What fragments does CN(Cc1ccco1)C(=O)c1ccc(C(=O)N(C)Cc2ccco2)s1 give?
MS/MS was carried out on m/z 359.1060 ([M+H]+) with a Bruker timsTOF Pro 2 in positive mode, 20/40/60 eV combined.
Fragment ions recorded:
ms2 <- data.frame(mzs = c(81.0337, 110.9903, 161.0600, 168.0118, 248.0386, 250.0355, 291.0807, 359.1074),
  intensities = c(1.00, 0.37, 0.07, 0.07, 0.96, 0.06, 0.03, 0.04))
Ion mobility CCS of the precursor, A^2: 187.5
